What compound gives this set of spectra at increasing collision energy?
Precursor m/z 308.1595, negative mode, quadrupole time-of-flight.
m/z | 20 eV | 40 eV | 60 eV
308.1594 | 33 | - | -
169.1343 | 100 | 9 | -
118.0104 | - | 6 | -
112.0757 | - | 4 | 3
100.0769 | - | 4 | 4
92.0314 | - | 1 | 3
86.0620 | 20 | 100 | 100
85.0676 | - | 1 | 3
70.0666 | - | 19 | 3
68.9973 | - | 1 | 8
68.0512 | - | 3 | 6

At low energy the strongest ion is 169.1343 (C9H17N2O-), but at high energy 86.0620 (C4H8NO-) outgrows it.
adduct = [M-H]-
formula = C13H22F3N3O2
smiles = CC(C)C(=O)N1CCCN(C(=O)NC(C)C(F)(F)F)CC1
